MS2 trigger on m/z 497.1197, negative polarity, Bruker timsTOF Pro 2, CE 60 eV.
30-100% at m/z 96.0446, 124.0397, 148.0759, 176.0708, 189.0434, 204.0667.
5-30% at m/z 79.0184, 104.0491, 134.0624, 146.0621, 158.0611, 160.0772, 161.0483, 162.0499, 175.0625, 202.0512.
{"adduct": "[2M-H]-", "formula": "C12H11NO5", "fragments": "148.0759 C9H10NO-; 124.0397 C6H6NO2-; 96.0446 C5H6NO-", "smiles": "Cc1occc1C(=O)NCc1ccc(C(=O)O)o1"}
